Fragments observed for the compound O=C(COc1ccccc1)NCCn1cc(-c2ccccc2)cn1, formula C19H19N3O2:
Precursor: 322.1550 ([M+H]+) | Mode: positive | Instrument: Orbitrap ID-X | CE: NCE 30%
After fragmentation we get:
44.0493	41
85.0519	101
107.0488	67
178.0863	999
322.1558	20
